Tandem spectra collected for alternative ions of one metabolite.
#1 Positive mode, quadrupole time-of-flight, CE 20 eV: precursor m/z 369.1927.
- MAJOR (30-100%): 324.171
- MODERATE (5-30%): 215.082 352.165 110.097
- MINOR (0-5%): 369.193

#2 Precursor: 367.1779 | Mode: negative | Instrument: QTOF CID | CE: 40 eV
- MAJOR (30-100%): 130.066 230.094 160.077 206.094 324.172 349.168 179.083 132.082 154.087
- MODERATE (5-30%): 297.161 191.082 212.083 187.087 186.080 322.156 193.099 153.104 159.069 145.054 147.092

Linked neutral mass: 368.1854 from 369.1927 as [M+H]+, 368.1852 from 367.1779 as [M-H]-
formula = C20H24N4O3
fragments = from the [M+H]+ precursor, 352.165 C20H22N3O3+; 324.171 C19H22N3O2+; 215.082 C12H11N2O2+; 110.097 C7H12N+
smiles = c1(O)cn(-c2ccccc2CC)nc1C(=O)N1CC2CCCC2C1C(N)=O
